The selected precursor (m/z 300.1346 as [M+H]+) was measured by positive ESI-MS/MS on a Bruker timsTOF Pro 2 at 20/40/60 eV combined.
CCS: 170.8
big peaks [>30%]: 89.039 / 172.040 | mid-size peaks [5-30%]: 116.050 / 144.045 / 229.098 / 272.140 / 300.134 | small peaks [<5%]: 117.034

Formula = C16H17N3O3
Groups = amide, lactam, benzene ring
Smiles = CC1C(=O)NCCCN1C(=O)c1ccc(-c2cnco2)cc1
Name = 3-methyl-4-[4-(1,3-oxazol-5-yl)benzoyl]-1,4-diazepan-2-one
